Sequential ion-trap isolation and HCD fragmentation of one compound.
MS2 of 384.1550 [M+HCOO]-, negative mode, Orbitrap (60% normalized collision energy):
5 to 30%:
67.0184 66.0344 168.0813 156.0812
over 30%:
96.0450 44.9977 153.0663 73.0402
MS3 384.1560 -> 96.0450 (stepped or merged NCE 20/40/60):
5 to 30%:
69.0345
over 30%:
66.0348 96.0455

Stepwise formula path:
C20H22N3O5- -(C15H16N2O4)-> C5H6NO-
Question: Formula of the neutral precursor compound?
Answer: C19H21N3O3
Question: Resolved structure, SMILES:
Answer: O=C(CCCc1c[nH]c2ccccc12)NCC(=O)NCc1ccco1
Question: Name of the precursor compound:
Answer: N-({[(furan-2-yl)methyl]carbamoyl}methyl)-4-(1H-indol-3-yl)butanamide
